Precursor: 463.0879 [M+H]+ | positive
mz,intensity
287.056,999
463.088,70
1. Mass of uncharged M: 462.0798
2. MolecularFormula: C21H18O12
3. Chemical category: Phenylpropanoids and polyketides > Flavonoids > Flavonoid glycosides
4. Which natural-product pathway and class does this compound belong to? Shikimates and Phenylpropanoids / Flavonoids / Flavones
5. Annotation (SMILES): c12cc(OC3OC(C(=O)O)C(O)C(O)C3O)cc(O)c1c(=O)cc(-c1ccc(O)c(O)c1)o2
6. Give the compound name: Luteolin-7-glucuronide
7. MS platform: Orbitrap ID-X
8. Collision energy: NCE 20
